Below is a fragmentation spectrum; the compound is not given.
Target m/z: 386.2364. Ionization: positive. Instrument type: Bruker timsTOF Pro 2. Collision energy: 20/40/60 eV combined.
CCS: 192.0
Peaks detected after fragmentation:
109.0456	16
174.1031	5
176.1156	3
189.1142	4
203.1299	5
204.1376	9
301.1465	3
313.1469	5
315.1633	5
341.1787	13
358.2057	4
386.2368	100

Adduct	[M+H]+
Neutral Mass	385.2278
Precursor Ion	C21H29FN5O+
Fragments	341.1787 C19H22FN4O+, 315.1633 C17H20FN4O+, 109.0456 C7H6F+
Neutral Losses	C2H7N (dimethylamine or ethylamine) to 341.1787
Diagnostic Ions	109.0456 = fluorobenzyl
Formula	C21H28FN5O
Rdbe	10
Groups	amide, tertiary amine, benzene ring, pyrrolidine, pyrimidine, aryl fluoride
Smiles	Cc1nc(C(=O)N(C)Cc2cccc(F)c2)nc(N2CCC(N(C)C)C2)c1C
